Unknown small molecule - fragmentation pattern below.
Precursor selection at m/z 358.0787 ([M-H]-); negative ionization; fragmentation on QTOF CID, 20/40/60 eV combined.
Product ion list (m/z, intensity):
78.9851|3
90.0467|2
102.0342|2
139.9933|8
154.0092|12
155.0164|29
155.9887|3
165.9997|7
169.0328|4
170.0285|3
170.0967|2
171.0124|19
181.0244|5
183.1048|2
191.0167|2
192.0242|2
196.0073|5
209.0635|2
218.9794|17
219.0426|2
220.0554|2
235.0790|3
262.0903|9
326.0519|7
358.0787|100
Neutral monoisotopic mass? 359.0861. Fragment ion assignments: 218.9794 C7H7O4S2-, 171.0124 C7H7O3S-, 155.0164 C7H7O2S-. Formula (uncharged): C15H21NO5S2. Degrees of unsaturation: 6. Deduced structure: COC1CC(NS(=O)(=O)c2ccc(S(C)(=O)=O)cc2)C12CCC2.
